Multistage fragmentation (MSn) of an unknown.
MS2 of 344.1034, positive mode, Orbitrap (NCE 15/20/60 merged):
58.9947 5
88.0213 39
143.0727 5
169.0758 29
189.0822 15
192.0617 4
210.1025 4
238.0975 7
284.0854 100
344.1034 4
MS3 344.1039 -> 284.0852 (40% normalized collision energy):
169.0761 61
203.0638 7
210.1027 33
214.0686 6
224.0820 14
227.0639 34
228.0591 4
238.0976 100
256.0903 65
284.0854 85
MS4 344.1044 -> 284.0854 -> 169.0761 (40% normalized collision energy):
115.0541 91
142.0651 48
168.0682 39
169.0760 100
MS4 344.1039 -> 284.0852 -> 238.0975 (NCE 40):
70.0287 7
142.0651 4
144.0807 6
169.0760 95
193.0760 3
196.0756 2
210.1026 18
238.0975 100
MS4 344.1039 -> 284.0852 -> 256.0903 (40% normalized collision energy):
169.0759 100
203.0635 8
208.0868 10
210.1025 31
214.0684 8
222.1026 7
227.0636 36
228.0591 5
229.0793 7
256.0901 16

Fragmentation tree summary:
C15H17F3N3OS+ -(F3H3)-> C15H14N3OS+ -(C4H5NOS)-> C11H9N2+
C15H17F3N3OS+ -(F3H3)-> C15H14N3OS+ -(CH2S)-> C14H12N3O+
C15H17F3N3OS+ -(F3H3)-> C15H14N3OS+ -(CO)-> C14H14N3S+
ADDUCT	[M+H]+
FORMULA	C15H16F3N3OS
SMILES	O=C(NCCc1c(C(F)(F)F)[nH]c2ccccc12)C1CSCN1
